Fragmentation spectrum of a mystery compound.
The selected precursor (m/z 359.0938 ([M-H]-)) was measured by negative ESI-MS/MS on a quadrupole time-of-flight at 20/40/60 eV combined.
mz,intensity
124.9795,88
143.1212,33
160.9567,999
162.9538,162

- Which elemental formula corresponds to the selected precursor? C16H21Cl2N2O3-
- Anyone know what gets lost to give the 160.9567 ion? C10H18N2O2
- Based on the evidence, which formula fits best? C16H22Cl2N2O3
- Any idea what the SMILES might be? CC(Oc1ccc(Cl)cc1Cl)C(=O)N(C)CC(=O)NC(C)(C)C
